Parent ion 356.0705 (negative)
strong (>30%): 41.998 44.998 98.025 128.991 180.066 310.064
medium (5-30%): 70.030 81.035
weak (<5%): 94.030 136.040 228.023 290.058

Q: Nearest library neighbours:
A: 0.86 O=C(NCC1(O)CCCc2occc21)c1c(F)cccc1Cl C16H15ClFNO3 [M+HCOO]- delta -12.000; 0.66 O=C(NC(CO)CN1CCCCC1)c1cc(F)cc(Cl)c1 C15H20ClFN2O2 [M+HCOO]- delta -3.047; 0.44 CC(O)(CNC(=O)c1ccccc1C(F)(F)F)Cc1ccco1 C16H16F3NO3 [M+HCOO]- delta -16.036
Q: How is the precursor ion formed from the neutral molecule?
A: [M+HCOO]-
Q: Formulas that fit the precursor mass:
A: C8H17N5O4S2 (+0.3 ppm), C15H15ClFNO3 (-0.5 ppm), C13H11F2N3O4 (+1.7 ppm), C14H7F2N7 (-2.6 ppm); 31 CHNOPSFCl formulas within 5 ppm
Q: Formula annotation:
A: C15H15ClFNO3
Q: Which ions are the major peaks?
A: 310.064 C15H14ClFNO3-; 180.066 C9H10NO3-; 41.998 CNO-
Q: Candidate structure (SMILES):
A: c1(Cl)cccc(F)c1C(=O)NCC(C)(O)Cc1ccco1
Q: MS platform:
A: Orbitrap ID-X, MSn scans merged into one pseudo-MS2
Q: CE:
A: stepped or merged NCE 15/20/40/60
